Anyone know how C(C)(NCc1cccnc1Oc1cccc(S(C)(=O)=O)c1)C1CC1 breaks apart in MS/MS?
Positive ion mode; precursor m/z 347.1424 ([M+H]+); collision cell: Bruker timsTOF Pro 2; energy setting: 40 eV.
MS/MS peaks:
intense (30-100%):
182.0605, 183.0680
moderate (5-30%):
184.0756
CCS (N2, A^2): 178.4
